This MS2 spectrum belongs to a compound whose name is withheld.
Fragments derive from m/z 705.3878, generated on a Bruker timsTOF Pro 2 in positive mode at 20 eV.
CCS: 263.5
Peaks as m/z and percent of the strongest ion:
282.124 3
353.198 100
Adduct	[2M+H]+
Neutral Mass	352.1899
Fragments	353.198 C20H25N4O2+, 282.124 C16H16N3O2+
Formula	C20H24N4O2
Rdbe	11
Groups	amide; benzene ring; pyrazole
Smiles	Cc1ccc(C(=O)NCC2CC2)cc1NC(=O)c1cnn2c1CCCC2
Name	N-{5-[(cyclopropylmethyl)carbamoyl]-2-methylphenyl}-4H,5H,6H,7H-pyrazolo[1,5-a]pyridine-3-carboxamide
